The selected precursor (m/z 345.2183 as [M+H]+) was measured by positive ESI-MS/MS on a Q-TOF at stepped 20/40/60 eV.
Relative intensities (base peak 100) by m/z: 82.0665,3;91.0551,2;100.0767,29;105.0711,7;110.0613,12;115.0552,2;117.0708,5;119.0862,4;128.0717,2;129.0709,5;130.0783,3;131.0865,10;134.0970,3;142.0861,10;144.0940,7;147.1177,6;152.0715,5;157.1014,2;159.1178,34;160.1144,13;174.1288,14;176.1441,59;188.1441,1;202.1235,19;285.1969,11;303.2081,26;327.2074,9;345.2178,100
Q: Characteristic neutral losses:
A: C2H2O (ketene) to 303.2081
Q: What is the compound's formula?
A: C20H28N2O3
Q: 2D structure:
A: C1(O)(C(=O)N2CCc3c(cccc3C(C)C)C2)CCCN(C(C)=O)C1
